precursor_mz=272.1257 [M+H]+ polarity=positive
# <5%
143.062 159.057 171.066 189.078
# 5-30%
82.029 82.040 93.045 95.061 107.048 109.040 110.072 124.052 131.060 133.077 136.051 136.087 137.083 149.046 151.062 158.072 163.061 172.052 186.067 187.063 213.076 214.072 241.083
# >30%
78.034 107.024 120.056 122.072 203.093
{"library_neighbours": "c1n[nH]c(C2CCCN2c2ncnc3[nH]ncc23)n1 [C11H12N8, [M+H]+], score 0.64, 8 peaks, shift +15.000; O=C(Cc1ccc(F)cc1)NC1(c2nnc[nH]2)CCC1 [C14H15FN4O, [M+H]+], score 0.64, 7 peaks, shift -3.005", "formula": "C12H13N7O", "fragments": "241.083 C11H9N6O+, 203.093 C10H11N4O+, 163.061 C7H7N4O+, 151.062 C6H7N4O+, 137.083 C6H9N4+, 122.072 C6H8N3+, 120.056 C6H6N3+, 95.061 C5H7N2+", "smiles": "Cc1noc2ncnc(N3CCCC3c3ncn[nH]3)c12", "name": "5-[(2S)-1-{3-methyl-[1,2]oxazolo[5,4-d]pyrimidin-4-yl}pyrrolidin-2-yl]-1H-1,2,4-triazole", "instrument": "Bruker timsTOF Pro 2", "collision_energy": "40 eV", "ccs": "157.5"}
